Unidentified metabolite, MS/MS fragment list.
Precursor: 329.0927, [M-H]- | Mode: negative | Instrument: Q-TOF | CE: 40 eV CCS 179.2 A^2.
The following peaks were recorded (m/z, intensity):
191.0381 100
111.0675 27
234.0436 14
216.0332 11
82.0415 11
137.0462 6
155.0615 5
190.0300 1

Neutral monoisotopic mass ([M-H]-): 329.0927 + 1.0073 = 330.1000 Da
79 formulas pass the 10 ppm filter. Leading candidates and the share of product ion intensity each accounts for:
C12H18N4O5S +0.6 ppm, 100%
C15H15ClN6O +1.2 ppm, 100%
C14H15N6O2P +1.7 ppm, 100%
C13H11FN8O2 +3.3 ppm, 100%
While C15H15ClN6O and C12H18N4O5S explain an equal share of the peaks, the assignment goes to C15H15ClN6O (+1.2 ppm, RDBE 11).
Going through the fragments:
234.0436 C11H9ClN3O-, loss of C4H5N3
216.0332 C11H7ClN3-, loss of C4H7N3O
191.0381 C10H8ClN2-, loss of C5H6N4O
155.0615 C10H7N2-, loss of C5H7ClN4O
137.0462 C5H5N4O-, loss of C10H9ClN2
111.0675 C4H7N4-, loss of C11H7ClN2O
82.0415 C3H4N3-, loss of C12H10ClN3O
Observed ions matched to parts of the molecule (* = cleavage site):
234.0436 *NC(=O)c1nc(-c2cccc(Cl)c2)[nH]c1C
191.0381 *c1nc(-c2cccc(Cl)c2)[nH]c1C
155.0615 *c1cccc(-c2nc(*)c(C)[nH]2)c1
137.0462 *C(=O)NCCc1nnc[nH]1
In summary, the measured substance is Cc1[nH]c(-c2cccc(Cl)c2)nc1C(=O)NCCc1nnc[nH]1, of composition C15H15ClN6O.
